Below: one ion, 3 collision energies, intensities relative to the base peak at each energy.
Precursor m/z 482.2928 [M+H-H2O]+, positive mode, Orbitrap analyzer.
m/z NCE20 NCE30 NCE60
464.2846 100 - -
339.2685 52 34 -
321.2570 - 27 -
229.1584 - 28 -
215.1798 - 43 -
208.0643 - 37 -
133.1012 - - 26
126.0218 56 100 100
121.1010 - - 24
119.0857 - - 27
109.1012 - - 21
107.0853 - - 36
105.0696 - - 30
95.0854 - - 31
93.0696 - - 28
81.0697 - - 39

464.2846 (C26H42NO4S+) rules the low-energy spectrum, and 126.0218 (C2H8NO3S+) rules the high-energy one.
fragments: 464.2846 C26H42NO4S+; 339.2685 C24H35O+; 321.2570 C24H33+; 229.1584 C16H21O+; 215.1798 C16H23+; 208.0643 C7H14NO4S+; 133.1012 C10H13+; 126.0218 C2H8NO3S+
formula: C26H45NO6S
np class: Terpenoids / Steroids / Cholane steroids
smiles: CC(CCC(=O)NCCS(=O)(=O)O)C1CCC2C3CCC4CC(O)CCC4(C)C3CC(O)C12C
name: Taurodeoxycholic acid
reported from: Homo sapiens
